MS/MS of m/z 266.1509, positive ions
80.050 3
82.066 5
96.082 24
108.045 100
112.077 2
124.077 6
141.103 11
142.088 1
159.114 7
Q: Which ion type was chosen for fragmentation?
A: [M+H]+
Q: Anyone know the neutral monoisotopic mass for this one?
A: 265.1426
Q: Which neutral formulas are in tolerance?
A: C11H24NO4P (-2.5 ppm), C12H24ClNO3 (-3.2 ppm), C13H19N3O3 (+3.7 ppm), C13H19F4N (-6.6 ppm), C8H20ClN7O (+6.9 ppm); 11 CHNOPSFCl formulas within 10 ppm
Q: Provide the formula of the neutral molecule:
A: C13H19N3O3
Q: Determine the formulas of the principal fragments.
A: 159.114 C7H15N2O2+; 141.103 C7H13N2O+; 124.077 C7H10NO+; 108.045 C6H6NO+; 96.082 C6H10N+; 82.066 C5H8N+; 80.050 C5H6N+
Q: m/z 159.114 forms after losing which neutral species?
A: C6H5NO
Q: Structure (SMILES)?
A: Cc1[nH]ccc1C(=O)N1CCCC(O)(CC(N)=O)C1
Q: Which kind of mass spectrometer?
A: Bruker timsTOF Pro 2
Q: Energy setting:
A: 40 eV
Q: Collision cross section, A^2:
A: 157.2
